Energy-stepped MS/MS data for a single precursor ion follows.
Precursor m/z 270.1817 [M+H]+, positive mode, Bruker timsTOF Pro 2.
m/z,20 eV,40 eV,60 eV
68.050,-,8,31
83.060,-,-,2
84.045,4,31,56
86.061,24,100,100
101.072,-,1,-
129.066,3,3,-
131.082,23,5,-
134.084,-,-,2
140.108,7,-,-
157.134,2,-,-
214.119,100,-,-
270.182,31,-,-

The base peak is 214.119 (C9H16N3O3+) when the collision energy is low and 86.061 (C4H8NO+) when it is high.
{"fragments": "214.119 C9H16N3O3+; 131.082 C5H11N2O2+; 86.061 C4H8NO+; 84.045 C4H6NO+; 68.050 C4H6N+", "formula": "C13H23N3O3", "smiles": "CC(C)(C)N1CC(NC(=O)C2CC(O)CN2)CC1=O"}
